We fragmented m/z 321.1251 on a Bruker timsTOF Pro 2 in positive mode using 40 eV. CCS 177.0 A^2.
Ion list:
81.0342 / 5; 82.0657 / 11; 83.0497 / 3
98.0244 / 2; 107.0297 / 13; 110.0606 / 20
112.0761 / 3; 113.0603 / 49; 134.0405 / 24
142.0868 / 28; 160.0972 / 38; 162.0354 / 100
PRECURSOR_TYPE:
[M+H]+
Candidate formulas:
C16H17FN2O4 (+1.8 ppm), C14H19F3N2OS (+2.5 ppm), C12H22ClN4O2P (+2.9 ppm); 57 CHNOPSFCl formulas within 10 ppm
Which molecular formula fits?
C16H17FN2O4
MS2 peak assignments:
162.0354 C9H5FNO+; 160.0972 C7H14NO3+; 142.0868 C7H12NO2+; 134.0405 C8H5FN+; 113.0603 C6H9O2+
SMILES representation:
COC(=O)C1(O)CCN(C(=O)c2cc3cc(F)ccc3[nH]2)CC1
